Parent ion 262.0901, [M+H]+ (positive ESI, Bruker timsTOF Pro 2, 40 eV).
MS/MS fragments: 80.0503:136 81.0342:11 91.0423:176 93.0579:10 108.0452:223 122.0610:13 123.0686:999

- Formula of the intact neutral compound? C14H15NO2S
- Output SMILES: c1(S(=O)Cc2cccc(OC)n2)ccc(C)cc1
